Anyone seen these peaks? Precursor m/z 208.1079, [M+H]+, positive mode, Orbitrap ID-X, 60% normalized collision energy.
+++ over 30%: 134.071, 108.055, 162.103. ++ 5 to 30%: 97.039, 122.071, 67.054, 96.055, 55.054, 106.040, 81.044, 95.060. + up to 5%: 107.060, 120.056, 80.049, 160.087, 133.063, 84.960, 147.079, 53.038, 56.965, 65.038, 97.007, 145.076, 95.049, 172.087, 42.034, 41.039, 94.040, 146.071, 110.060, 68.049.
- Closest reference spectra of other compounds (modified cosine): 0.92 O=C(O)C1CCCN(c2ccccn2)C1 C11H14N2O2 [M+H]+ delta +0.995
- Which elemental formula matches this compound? C10H13N3O2
- What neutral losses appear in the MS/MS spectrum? CH2O2 (formic acid (or H2O + CO)) to 162.103
- Degrees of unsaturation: 6
- Groups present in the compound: carboxylic acid; piperidine; pyrimidine
- Give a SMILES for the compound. O=C(O)C1CCCN(c2ncccn2)C1
